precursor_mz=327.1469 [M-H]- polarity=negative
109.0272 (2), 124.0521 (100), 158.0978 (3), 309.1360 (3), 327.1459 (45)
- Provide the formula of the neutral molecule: C17H20N4O3
- Elemental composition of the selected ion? C17H19N4O3-
- m/z 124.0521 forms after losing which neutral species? C12H13NO2
- Calc. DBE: 10
- Substructures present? alcohol, methoxy, urea, benzene ring, pyrimidine
- Exam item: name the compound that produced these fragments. 3-(2,3-dihydro-1H-inden-1-yl)-3-(2-hydroxyethyl)-1-(2-methoxypyrimidin-4-yl)urea
- Structure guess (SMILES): COc1nccc(NC(=O)N(CCO)C2CCc3ccccc32)n1
- MS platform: Bruker timsTOF Pro 2
- Energy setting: 20 eV
- CCS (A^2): 182.8
